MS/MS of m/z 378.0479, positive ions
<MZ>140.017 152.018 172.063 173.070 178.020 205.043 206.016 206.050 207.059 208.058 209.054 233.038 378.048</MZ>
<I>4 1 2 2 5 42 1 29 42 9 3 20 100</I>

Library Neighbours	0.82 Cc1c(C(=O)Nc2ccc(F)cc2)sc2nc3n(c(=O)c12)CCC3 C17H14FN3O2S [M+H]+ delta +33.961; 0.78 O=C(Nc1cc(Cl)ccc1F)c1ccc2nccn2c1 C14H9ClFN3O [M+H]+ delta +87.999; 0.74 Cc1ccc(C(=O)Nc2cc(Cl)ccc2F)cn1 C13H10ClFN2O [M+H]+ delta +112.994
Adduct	[M+H]+
Neutral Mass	377.0401
Candidate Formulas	C17H13ClFN3O2S (+1.4 ppm), C11H15ClF3N3O4S (-4.7 ppm), C20H9F2N3OS (-7.5 ppm); 165 CHNOPSFCl formulas within 10 ppm
Formula	C17H13ClFN3O2S
Smiles	Cc1c(C(=O)Nc2ccc(F)c(Cl)c2)sc2nc3n(c(=O)c12)CCC3
Instrument	Bruker timsTOF Pro 2
Collision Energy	40 eV
Ccs	192.2
